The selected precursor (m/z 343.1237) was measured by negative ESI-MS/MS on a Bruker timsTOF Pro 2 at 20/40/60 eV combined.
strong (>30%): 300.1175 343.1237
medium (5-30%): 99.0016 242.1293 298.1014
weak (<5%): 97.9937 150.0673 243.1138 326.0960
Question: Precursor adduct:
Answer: [M-H]-
Question: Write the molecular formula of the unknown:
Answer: C17H20N4O2S
Question: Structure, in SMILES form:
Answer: NC(=O)C(c1ccccc1)N1CCC(C(=O)Nc2nccs2)CC1
Question: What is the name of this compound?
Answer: 1-[carbamoyl(phenyl)methyl]-N-(1,3-thiazol-2-yl)piperidine-4-carboxamide
